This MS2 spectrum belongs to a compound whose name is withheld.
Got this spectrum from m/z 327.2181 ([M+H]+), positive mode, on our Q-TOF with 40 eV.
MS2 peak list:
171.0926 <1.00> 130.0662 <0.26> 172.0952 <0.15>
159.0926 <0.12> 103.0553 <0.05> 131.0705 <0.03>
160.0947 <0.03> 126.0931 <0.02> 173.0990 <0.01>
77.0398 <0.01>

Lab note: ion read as [M+H]+, so M = 327.2181 - 1.0073 = 326.2108 Da.
At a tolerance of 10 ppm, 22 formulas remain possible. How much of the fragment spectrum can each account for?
C19H26N4O +0.5 ppm, 87%
C9H24F2N10O +1.7 ppm, 71%
C11H30N6O3S +2.5 ppm, 64%
Most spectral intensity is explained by C19H26N4O; it sits at +0.5 ppm with RDBE 9.
My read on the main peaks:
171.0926 C11H11N2+, loss of C8H16N2O
159.0926 C10H11N2+, loss of C9H16N2O
Solution: ({hexahydro-1H-pyrrolo[2,1-c][1,4]oxazin-3-yl}methyl)[(2-methyl-1-phenyl-1H-imidazol-5-yl)methyl]amine (C19H26N4O), SMILES Cc1ncc(CNCC2CN3CCCC3CO2)n1-c1ccccc1.
